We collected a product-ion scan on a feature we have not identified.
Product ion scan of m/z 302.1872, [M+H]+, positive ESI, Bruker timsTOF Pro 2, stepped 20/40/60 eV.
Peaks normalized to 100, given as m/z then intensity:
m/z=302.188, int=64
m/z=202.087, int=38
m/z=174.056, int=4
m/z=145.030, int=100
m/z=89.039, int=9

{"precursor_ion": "C17H24N3O2+", "formula": "C17H23N3O2", "rdbe": "8", "groups": "amide; tertiary amine; benzene ring; piperazine; furan", "smiles": "CN1CCN(CCCNC(=O)c2cc3ccccc3o2)CC1"}
